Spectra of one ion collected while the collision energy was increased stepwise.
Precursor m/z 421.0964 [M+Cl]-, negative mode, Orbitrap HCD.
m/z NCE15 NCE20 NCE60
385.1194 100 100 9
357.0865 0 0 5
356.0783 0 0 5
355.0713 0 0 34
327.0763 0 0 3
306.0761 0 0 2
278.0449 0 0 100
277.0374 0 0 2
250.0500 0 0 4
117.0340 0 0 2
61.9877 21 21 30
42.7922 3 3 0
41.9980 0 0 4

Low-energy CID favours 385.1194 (C23H17N2O4-), whereas high-energy CID favours 278.0449 (C16H8NO4-).
1. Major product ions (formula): 385.1194 C23H17N2O4-, 355.0713 C21H11N2O4-, 278.0449 C16H8NO4-
2. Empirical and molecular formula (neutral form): C23H18N2O4
3. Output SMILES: CCOc1ccccc1-c1cc(=O)c2ccc(NC(=O)c3ccncc3)cc2o1
